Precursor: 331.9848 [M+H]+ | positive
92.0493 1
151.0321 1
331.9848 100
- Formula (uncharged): C14H10BrN3S
- SMILES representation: n1nc(-c2ccc(Br)cc2)sc1Nc1ccccc1
- Assigned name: 5-(4-bromophenyl)-N-phenyl-1,3,4-thiadiazol-2-amine
- Which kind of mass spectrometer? Orbitrap ID-X
- Which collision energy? NCE 20%
